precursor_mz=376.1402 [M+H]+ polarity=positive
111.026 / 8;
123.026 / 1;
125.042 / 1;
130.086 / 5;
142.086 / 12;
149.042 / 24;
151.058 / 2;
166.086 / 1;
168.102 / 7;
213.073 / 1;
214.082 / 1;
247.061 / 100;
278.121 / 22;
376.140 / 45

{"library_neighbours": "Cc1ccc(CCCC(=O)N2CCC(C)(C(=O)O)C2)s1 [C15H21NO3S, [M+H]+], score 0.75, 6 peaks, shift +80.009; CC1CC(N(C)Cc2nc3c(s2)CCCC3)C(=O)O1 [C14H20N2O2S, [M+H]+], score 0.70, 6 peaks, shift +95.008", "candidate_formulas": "C20H25NO2S2 (+0.7 ppm), C13H22F4N3O3P (-1.5 ppm), C11H23ClFN5O6 (+2.2 ppm); 48 CHNOPSFCl formulas within 5 ppm", "formula": "C20H25NO2S2", "rdbe": "9", "smiles": "Cc1ccsc1C(=CCCN1CCCC(C(=O)O)C1)c1sccc1C", "name": "tiagabine", "instrument": "Orbitrap ID-X", "collision_energy": "NCE 20"}
